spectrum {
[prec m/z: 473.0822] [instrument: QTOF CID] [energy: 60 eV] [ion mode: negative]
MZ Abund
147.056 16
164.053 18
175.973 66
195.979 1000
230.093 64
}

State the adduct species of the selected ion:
[M+HCOO]-
Molecular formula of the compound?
C18H16ClF3N4O3
Determine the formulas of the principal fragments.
195.979 C6H2ClF3NO-
Putative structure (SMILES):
O=C(NCCOc1ncc(C(F)(F)F)cc1Cl)c1ccnc(NC(=O)C2CC2)c1
